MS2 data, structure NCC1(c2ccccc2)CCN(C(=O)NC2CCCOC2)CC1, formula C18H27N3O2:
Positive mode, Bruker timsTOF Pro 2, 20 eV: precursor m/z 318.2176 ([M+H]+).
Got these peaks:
LARGE, >30%:
174.128 [C12H16N+], 217.134 [C13H17N2O+], 318.218 [C18H28N3O2+]
MEDIUM, 5-30%:
157.102 [C12H13+], 191.155 [C12H19N2+], 200.107 [C13H14NO+], 301.191 [C18H25N2O2+]
CCS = 178.3
